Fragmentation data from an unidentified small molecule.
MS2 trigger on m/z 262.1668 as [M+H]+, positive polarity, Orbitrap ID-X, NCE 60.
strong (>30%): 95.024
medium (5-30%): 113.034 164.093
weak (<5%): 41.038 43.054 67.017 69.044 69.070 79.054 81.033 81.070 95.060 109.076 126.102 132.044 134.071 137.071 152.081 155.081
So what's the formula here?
C13H19N5O
What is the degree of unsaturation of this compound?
7
Groups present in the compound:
amide; pyrazole
Can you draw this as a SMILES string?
CCc1nn(C)cc1NC(=O)c1ccn(C(C)C)n1
